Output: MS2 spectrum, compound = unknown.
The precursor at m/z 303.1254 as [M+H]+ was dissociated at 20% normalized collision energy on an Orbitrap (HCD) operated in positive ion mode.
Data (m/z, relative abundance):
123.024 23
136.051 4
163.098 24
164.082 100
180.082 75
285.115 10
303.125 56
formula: C15H15FN4O2
smiles: O=C(NCCCNC(=O)c1ccccc1F)c1cnccn1
name: N-{3-[(2-fluorobenzoyl)amino]propyl}-2-pyrazinecarboxamide
